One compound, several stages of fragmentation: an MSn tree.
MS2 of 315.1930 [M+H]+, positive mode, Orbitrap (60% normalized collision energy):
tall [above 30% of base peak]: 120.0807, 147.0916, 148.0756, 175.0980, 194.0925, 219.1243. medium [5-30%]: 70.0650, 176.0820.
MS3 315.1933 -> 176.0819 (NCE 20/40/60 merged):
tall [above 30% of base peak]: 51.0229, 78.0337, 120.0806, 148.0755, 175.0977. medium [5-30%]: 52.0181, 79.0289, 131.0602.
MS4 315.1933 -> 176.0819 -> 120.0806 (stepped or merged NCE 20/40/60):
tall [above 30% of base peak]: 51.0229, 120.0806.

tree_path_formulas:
C16H23N6O+ -(C7H13N3)-> C9H10N3O+ -(CN2O)-> C8H10N+
Assigned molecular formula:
C16H22N6O
Inferred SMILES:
Cc1cc(C)n(CCNC(=O)c2ccc(N3CCCC3)nn2)n1
